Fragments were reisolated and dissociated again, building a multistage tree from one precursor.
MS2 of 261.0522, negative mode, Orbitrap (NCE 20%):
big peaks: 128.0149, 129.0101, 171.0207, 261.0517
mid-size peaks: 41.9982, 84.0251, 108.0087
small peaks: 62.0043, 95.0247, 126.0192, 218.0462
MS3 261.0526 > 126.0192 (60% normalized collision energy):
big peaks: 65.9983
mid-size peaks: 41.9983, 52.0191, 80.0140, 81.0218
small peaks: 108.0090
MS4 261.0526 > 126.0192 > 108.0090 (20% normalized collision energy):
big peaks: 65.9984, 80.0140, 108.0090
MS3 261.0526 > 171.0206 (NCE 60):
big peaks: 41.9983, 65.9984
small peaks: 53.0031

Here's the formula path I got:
C9H10FN2O6- -(C3H6O3)-> C6H4FN2O3-
adduct: [M-H]-
formula: C9H11FN2O6
class: Pyrimidine nucleosides
smiles: C1(O)C(CO)OC(n2cc(F)c(=O)[nH]c2=O)C1O
name: 5-Fluorouridine
